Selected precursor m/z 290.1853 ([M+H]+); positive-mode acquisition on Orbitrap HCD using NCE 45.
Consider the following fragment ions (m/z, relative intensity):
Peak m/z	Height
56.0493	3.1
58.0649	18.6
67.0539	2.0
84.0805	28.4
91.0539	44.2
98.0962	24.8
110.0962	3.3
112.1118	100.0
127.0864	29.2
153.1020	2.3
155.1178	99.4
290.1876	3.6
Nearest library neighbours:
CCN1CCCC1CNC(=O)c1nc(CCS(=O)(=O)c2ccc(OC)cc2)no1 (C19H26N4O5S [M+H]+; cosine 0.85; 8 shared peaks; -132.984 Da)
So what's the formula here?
C16H23N3O2
Predicted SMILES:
CCN1CCCC1CNC(=O)C(=O)NCc1ccccc1
